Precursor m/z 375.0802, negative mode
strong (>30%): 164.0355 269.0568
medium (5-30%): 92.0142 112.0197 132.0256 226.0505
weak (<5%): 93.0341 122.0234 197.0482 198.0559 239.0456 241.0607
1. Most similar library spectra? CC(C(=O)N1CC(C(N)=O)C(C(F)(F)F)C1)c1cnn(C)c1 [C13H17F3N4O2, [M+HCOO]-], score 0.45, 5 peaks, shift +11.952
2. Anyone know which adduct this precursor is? [M+HCOO]-
3. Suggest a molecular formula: C14H13F3N2O4
4. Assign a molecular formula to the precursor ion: C15H14F3N2O6-
5. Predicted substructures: amide; benzene ring; pyrrolidine; trifluoromethyl
6. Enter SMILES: NC(=O)C1CN(C(=O)c2ccc3c(c2)OCO3)CC1C(F)(F)F
7. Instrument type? Bruker timsTOF Pro 2
8. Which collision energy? 40 eV
9. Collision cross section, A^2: 177.7
